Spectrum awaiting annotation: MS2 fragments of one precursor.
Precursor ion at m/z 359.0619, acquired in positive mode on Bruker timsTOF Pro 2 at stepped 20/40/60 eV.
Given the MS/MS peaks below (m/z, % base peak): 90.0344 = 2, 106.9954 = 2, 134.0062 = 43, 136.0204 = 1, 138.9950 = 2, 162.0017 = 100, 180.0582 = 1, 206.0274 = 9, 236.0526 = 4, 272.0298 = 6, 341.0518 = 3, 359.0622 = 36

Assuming [M+H]+, subtracting the adduct gives 359.0619 - 1.0073 = 358.0546 Da for the neutral.
Of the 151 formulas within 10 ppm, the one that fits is C18H15ClN2O2S (+1.0 ppm, RDBE 12).
Which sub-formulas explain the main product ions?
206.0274 C10H8NO2S+, loss of C8H8ClN
162.0017 C8H4NOS+, loss of C10H12ClNO
134.0062 C7H4NS+, loss of C11H12ClNO2
Substructure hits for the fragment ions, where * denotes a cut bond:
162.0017 *C(=O)c1ccc2ncsc2c1
134.0062 *c1ccc2ncsc2c1
Formula C18H15ClN2O2S - structure O=C(c1ccc2ncsc2c1)N1CCOC(c2ccccc2Cl)C1.
